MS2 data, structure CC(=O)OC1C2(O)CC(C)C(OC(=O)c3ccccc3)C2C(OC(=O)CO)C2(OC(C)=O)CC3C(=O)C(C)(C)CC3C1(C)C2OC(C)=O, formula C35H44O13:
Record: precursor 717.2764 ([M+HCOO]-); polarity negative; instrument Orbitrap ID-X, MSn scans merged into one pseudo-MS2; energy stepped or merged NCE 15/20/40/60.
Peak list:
mass: [59.013, 121.029, 75.008]
intensity: [100, 7, 3]
label: ["C2H3O2-", "C7H5O2-", "C2H3O3-"]
